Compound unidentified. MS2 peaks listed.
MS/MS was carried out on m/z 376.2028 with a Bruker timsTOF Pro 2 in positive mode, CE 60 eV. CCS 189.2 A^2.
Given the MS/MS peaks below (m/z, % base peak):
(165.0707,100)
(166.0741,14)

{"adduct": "[M+H]+", "formula": "C23H25N3O2", "smiles": "O=C(C(=O)N1CCN(C2c3ccccc3-c3ccccc32)CC1)N1CCCC1"}
